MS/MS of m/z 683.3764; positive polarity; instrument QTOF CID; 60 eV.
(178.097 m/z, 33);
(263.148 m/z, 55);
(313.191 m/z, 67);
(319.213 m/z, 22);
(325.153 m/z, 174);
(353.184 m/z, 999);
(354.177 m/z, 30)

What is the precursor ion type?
[2M+Na]+
Top-ranked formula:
C19H26N2O3
Annotate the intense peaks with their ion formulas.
353.184 C19H26N2NaO3+; 325.153 C17H22N2NaO3+; 313.191 C19H25N2O2+
Structural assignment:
C(=O)(NC)C1(COC)CCCN1C(=O)c1cccc(C2CCC2)c1
